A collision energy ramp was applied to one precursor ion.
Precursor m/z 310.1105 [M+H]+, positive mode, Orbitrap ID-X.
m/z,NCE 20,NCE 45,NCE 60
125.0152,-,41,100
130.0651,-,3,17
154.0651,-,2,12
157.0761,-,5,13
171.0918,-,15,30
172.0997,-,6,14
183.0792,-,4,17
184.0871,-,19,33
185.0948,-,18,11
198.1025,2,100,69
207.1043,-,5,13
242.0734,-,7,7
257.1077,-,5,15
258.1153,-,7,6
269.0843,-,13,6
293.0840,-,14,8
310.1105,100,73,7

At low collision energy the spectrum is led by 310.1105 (C18H17ClN3+); at high energy, 125.0152 (C7H6Cl+) takes over.
{"fragments": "293.0840 C18H14ClN2+; 257.1077 C18H13N2+; 198.1025 C12H12N3+; 185.0948 C11H11N3+; 184.0871 C11H10N3+; 183.0792 C11H9N3+; 172.0997 C11H12N2+; 171.0918 C11H11N2+", "formula": "C18H16ClN3", "smiles": "Cc1cc2n(n1)C(c1ccc(Cl)cc1)Nc1c(C)cccc1-2", "name": "5-(4-chlorophenyl)-2,7-dimethyl-5,6-dihydropyrazolo[1,5-c]quinazoline"}
